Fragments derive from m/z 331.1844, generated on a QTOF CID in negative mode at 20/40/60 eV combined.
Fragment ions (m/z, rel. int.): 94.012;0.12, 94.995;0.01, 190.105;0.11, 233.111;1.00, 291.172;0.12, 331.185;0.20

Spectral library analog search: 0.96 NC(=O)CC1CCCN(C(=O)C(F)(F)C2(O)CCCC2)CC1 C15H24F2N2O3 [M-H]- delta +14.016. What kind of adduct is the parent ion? [M-H]-. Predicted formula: C16H26F2N2O3. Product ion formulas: 291.172 C16H23N2O3-, 233.111 C10H15F2N2O2-, 94.012 C2H2F2NO-. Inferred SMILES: NC(=O)CC1CCCN(C(=O)C(F)(F)C2(O)CCCCC2)CC1.
